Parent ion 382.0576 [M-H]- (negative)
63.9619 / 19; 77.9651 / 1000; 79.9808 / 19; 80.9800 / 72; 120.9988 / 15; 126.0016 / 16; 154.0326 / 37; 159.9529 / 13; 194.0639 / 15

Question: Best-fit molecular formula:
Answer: C12H21N3O5S3
Question: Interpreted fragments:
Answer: 80.9800 C4HS-; 77.9651 NO2S-
Question: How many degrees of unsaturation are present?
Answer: 4
Question: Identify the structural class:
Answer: Thienothiazines
Question: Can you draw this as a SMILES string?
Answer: CCNC1CN(CCCOC)S(=O)(=O)c2sc(S(N)(=O)=O)cc21
Question: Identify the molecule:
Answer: Brinzolamide
Question: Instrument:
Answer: Orbitrap ID-X
Question: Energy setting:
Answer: NCE 60%
